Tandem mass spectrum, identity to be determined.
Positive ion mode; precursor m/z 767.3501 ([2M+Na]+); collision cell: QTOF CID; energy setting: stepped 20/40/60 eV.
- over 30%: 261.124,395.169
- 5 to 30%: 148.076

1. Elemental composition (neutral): C19H24N4O4
2. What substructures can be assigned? amide; aniline nitrogen; benzene ring; morpholine
3. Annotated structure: CCCc1nc(CN2CC(C(=O)N3CCOCC3)Oc3ccccc32)no1
